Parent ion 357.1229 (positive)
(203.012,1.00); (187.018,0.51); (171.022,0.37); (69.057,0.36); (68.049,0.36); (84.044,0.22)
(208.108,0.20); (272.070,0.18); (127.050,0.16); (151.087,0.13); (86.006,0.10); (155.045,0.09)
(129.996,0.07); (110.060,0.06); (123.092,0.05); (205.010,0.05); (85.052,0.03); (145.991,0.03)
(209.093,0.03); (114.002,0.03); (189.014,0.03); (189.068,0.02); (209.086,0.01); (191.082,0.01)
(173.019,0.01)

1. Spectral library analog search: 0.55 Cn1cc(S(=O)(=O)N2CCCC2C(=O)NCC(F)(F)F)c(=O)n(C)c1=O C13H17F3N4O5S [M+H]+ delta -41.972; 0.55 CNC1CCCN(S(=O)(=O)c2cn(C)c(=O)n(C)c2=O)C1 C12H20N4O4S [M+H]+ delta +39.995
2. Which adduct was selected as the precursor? [M+H]+
3. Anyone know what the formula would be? C14H20N4O5S
4. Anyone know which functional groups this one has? amide, sulfonamide, pyrrolidine, pyrimidine
5. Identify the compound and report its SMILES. Cn1cc(S(=O)(=O)N2CCCC2C(=O)NC2CC2)c(=O)n(C)c1=O
6. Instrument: Bruker timsTOF Pro 2
7. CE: 40 eV
8. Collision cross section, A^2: 179.2
